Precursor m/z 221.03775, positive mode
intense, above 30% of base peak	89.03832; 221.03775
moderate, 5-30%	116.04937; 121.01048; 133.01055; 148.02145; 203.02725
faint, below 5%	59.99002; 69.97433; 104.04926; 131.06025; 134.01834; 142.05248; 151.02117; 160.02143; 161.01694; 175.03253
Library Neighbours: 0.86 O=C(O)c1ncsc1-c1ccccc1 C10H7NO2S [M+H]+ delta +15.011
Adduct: [M+H]+
Formula: C10H8N2O2S
Fragments: 203.02725 C10H7N2OS+, 175.03253 C9H7N2S+
Smiles: Nc1nc(C(=O)O)c(-c2ccccc2)s1
Instrument: Orbitrap ID-X
Collision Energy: merged NCE 15/20/45/60
